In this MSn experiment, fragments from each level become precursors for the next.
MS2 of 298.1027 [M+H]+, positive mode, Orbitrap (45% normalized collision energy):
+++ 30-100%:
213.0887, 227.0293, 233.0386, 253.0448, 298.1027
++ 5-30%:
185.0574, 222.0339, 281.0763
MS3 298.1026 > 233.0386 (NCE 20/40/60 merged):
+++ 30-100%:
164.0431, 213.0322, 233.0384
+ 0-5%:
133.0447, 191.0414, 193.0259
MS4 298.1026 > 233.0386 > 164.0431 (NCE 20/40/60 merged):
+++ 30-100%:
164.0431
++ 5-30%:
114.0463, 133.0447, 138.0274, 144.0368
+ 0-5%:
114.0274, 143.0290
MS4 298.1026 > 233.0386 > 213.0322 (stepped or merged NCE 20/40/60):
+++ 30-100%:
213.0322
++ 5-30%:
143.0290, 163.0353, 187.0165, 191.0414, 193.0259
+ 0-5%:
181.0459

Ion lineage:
C13H14F6N+ -(C2H8FN)-> C11H6F5+ -(CF3)-> C10H6F2+
C13H14F6N+ -(C2H8FN)-> C11H6F5+ -(FH)-> C11H5F4+
{"formula": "C13H13F6N", "smiles": "FC(F)(F)c1cc(C2CCCCN2)cc(C(F)(F)F)c1", "name": "(2S)-2-[3,5-bis(trifluoromethyl)phenyl]piperidine"}
